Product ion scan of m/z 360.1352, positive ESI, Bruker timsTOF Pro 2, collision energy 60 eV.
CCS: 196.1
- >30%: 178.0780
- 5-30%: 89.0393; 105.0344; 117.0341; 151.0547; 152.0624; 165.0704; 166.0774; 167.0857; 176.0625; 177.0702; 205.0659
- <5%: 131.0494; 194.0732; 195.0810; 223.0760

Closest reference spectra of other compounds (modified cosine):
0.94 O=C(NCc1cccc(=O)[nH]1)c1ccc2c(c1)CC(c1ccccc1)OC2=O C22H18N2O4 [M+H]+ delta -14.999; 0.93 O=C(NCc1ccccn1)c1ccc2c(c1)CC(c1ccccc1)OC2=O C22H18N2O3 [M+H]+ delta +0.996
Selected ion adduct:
[M+H]+
Formula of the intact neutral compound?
C21H17N3O3
MS2 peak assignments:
178.0780 C14H10+, 177.0702 C14H9+, 89.0393 C7H5+
Any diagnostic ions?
105.0344 = benzoyl
Which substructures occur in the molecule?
lactone, amide, benzene ring, pyrimidine
In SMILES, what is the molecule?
O=C(NCc1ncccn1)c1ccc2c(c1)CC(c1ccccc1)OC2=O
Substance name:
1-oxo-3-phenyl-N-[(pyrimidin-2-yl)methyl]-3,4-dihydro-1H-2-benzopyran-6-carboxamide
